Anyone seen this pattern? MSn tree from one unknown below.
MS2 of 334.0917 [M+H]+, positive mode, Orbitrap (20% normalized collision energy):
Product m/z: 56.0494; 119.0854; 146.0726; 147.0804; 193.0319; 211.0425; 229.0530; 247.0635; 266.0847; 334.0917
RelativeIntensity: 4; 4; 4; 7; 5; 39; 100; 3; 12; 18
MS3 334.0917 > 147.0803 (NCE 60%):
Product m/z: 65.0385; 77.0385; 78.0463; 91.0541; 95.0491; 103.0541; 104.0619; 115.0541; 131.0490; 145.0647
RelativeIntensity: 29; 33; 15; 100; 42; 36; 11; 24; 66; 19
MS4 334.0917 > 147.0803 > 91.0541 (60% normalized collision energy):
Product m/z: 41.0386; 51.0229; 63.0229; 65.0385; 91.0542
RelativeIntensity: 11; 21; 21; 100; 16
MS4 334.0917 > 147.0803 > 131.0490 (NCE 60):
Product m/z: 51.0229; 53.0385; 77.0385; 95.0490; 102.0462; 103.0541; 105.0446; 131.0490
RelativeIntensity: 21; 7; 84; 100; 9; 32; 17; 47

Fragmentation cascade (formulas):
C14H18F2NO4S+ -(C4H7F2NO3S)-> C10H11O+ -(C3H4O)-> C7H7+
C14H18F2NO4S+ -(C4H7F2NO3S)-> C10H11O+ -(CH4)-> C9H7O+
1. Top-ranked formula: C14H17F2NO4S
2. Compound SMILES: CC1(C)Cc2cccc(S(=O)(=O)N3CC(OC(F)F)C3)c2O1
